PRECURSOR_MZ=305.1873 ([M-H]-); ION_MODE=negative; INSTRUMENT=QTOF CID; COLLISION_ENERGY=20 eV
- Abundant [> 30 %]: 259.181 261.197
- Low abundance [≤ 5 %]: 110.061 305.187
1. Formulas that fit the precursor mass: C17H26N2O3 (+0.8 ppm), C11H27N6O2P (+4.1 ppm), C13H22N8O (+9.5 ppm); 14 CHNOPSFCl formulas within 10 ppm
2. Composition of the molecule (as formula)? C17H26N2O3
3. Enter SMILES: O=C(O)C1(C(=O)NCC2CCCN(CC3CC3)C2)CC=CC1
4. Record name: 1-({[1-(cyclopropylmethyl)piperidin-3-yl]methyl}carbamoyl)cyclopent-3-ene-1-carboxylic acid
